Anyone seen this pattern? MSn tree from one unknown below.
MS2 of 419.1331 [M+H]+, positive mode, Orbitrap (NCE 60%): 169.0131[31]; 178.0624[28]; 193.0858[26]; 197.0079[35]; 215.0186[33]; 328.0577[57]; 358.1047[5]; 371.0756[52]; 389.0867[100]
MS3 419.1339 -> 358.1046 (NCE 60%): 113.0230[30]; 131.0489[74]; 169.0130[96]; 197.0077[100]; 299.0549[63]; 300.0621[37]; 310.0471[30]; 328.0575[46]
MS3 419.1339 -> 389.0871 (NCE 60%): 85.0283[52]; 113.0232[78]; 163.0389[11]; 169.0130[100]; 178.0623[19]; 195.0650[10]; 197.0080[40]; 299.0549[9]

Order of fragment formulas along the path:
C21H23O9+ -(C2H5O2)-> C19H18O7+
C21H23O9+ -(C2H6)-> C19H17O9+
Suggest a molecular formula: C21H22O9. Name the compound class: Flavonoids. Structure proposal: COc1cc(-c2cc(=O)c3c(O)c(OC)c(OC)c(OC)c3o2)cc(OC)c1OC. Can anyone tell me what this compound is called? Gardenin A.
